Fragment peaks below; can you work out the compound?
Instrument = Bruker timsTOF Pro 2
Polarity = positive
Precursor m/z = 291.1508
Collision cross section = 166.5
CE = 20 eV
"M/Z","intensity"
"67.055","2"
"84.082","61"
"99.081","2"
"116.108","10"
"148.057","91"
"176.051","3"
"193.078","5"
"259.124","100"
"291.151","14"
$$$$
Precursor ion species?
[M+H]+
Precursor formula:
C16H20FN2O2+
What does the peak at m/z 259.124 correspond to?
C15H16FN2O+
Q: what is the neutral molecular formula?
C16H19FN2O2
Functional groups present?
amide, methoxy, benzene ring, indole, aryl fluoride
Write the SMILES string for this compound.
COCC1CCC1NC(=O)Cc1c[nH]c2cc(F)ccc12
